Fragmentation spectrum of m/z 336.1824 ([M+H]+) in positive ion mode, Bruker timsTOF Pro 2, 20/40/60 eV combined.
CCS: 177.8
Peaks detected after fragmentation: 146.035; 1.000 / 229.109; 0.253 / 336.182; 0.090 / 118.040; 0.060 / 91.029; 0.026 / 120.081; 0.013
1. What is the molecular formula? C19H21N5O
2. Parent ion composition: C19H22N5O+
3. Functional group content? amide; aniline nitrogen; benzene ring; piperidine; pyrazole
4. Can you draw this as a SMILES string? CN(c1ccccc1)C1CCN(C(=O)c2cnn3ccncc23)CC1
5. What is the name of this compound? N-methyl-N-phenyl-1-{pyrazolo[1,5-a]pyrazine-3-carbonyl}piperidin-4-amine
